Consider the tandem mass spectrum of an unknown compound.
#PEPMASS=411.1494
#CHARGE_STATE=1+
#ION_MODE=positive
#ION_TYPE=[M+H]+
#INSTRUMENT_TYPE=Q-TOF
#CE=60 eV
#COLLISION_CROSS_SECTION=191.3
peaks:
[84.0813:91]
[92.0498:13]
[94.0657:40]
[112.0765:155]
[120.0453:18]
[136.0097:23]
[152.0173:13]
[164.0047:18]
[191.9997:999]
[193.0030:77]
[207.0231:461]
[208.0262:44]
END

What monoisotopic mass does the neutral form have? 410.1413. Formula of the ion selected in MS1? C21H23N4O3S+. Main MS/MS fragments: 191.9997 C8H4N2O2S+; 112.0765 C6H10NO+; 84.0813 C5H10N+. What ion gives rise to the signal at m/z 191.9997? C8H4N2O2S+. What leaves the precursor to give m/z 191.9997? C13H19N2O. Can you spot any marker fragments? 84.0813 = tetrahydropyridinium (piperidine type). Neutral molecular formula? C21H22N4O3S. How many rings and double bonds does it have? 13. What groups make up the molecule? amide, methoxy, urea, benzene ring, piperidine, thiazole. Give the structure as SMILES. c1ccc(NC(=O)C2CCN(C(=O)Nc3nc4c(OC)cccc4s3)CC2)cc1. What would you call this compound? N1-(4-methoxy-1,3-benzothiazol-2-yl)-N4-phenylpiperidine-1,4-dicarboxamide.
